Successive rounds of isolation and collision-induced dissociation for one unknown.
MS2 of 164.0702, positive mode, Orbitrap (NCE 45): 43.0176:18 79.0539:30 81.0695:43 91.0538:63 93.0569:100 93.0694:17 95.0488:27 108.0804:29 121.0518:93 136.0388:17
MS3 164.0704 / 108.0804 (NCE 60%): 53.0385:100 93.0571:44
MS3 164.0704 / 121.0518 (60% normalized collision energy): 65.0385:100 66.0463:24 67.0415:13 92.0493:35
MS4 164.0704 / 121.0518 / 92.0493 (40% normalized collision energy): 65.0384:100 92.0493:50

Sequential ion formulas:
C9H10NO2+, minus C2O2 gives C7H10N+
C9H10NO2+, minus C2H3O gives C7H7NO+, minus CHO gives C6H6N+
Q: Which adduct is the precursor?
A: [M+H-H2O]+
Q: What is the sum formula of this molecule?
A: C9H11NO3
Q: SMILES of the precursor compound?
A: CC(C)c1ccc(C(=O)O)c(=O)[nH]1
